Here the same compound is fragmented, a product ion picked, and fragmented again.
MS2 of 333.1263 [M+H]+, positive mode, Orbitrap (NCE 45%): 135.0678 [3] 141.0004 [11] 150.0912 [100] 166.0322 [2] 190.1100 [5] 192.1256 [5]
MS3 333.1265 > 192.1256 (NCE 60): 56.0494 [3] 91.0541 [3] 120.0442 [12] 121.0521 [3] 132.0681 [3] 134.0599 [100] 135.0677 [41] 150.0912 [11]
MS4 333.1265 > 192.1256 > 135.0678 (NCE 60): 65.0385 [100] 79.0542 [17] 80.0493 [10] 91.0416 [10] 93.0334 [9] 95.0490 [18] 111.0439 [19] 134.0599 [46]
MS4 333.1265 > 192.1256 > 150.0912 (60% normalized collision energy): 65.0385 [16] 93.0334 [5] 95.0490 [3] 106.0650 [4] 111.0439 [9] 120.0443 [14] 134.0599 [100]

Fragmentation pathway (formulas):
C17H21N2O3S+ -(C6H5O2S)-> C11H16N2O+ -(C3H7N)-> C8H9NO+
C17H21N2O3S+ -(C6H5O2S)-> C11H16N2O+ -(C2H4N)-> C9H12NO+
Which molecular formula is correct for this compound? C17H20N2O3S
Identify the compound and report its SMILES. COc1ccccc1N1CCN(Cc2ccsc2C(=O)O)CC1
